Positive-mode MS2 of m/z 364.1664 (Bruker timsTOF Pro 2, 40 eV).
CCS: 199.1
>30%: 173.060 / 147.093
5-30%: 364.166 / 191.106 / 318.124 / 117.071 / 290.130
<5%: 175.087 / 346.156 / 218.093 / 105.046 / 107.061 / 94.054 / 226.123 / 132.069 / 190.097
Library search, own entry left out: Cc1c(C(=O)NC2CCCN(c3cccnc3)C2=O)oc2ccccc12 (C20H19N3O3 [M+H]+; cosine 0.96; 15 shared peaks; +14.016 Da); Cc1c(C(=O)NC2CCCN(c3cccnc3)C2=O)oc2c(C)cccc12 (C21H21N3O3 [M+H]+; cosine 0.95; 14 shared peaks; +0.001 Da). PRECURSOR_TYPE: [M+H]+. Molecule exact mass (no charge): 363.1583. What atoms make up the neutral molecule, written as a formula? C21H21N3O3. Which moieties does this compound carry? amide; lactam; benzene ring; pyridine; furan. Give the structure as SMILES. C(=O)(NC1CCCN(c2cccnc2)C1=O)c1cc2cc(C)c(C)cc2o1. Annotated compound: 5,6-dimethyl-N-[2-oxo-1-(pyridin-3-yl)piperidin-3-yl]-1-benzofuran-2-carboxamide.
